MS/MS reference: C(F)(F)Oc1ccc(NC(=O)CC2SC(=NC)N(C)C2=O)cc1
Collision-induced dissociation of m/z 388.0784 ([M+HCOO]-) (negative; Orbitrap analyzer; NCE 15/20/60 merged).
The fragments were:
strong (>30%): 103.033 272.019 342.072
medium (5-30%): 84.045 107.037 158.041
